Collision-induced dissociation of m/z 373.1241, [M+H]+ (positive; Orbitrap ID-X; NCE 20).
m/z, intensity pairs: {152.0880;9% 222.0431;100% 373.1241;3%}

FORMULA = C16H19ClF2N4O2
FRAGMENTS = 222.0431 C10H9ClN3O+; 152.0880 C6H12F2NO+
NAME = N-[(7-chloro-1-methyl-1H-1,3-benzodiazol-2-yl)methyl]-4,4-difluoro-3-(hydroxymethyl)piperidine-1-carboxamide
SMILES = Cn1c(CNC(=O)N2CCC(F)(F)C(CO)C2)nc2cccc(Cl)c21
